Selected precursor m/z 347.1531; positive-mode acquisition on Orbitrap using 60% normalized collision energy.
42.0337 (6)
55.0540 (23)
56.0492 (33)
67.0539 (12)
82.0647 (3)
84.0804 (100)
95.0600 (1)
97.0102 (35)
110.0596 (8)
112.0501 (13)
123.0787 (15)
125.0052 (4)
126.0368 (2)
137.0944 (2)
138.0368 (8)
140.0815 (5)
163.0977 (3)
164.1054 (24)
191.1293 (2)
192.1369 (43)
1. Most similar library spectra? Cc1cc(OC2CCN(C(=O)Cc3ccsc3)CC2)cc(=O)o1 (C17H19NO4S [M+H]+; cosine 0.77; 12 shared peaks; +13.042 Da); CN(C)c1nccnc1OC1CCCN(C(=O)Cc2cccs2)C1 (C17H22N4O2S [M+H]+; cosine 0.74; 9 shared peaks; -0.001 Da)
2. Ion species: [M+H]+
3. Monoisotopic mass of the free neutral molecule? 346.1463
4. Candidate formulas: C16H24ClFN2O3 (-0.4 ppm), C17H22N4O2S (-1.5 ppm), C25H18N2 (-3.4 ppm), C18H23N2O3P (+3.5 ppm), C17H19FN4O3 (+4.9 ppm); 34 CHNOPSFCl formulas within 5 ppm
5. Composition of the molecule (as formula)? C17H22N4O2S
6. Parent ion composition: C17H23N4O2S+
7. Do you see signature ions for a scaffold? 84.0804 = tetrahydropyridinium (piperidine type)
8. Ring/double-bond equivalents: 9
9. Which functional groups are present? amide, piperidine, thiophene
10. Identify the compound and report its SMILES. CCOc1nccnc1NC1CCN(C(=O)Cc2cccs2)CC1
11. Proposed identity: 1-{4-[(3-ETHOXYPYRAZIN-2-YL)AMINO]PIPERIDIN-1-YL}-2-(THIOPHEN-2-YL)ETHAN-1-ONE
